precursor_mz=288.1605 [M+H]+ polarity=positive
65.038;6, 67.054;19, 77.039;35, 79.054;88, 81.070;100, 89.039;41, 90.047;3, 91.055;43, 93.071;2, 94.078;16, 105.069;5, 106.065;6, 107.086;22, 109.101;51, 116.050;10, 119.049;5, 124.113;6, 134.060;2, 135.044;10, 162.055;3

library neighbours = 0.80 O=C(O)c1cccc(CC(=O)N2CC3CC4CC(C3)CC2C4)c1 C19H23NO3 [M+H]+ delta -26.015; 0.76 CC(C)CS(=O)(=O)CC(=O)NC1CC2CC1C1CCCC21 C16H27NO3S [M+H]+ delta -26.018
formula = C17H21NO3
fragments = 109.101 C8H13+; 81.070 C6H9+; 79.054 C6H7+
diagnostic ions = 91.055 = benzyl/tropylium, 77.039 = phenyl
smiles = O=C(Cc1cccc(C(=O)O)c1)NCC12CCC(CC1)C2
name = 3-{[({bicyclo[2.2.1]heptan-1-yl}methyl)carbamoyl]methyl}benzoic acid
instrument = Bruker timsTOF Pro 2
collision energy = 60 eV
ccs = 173.0
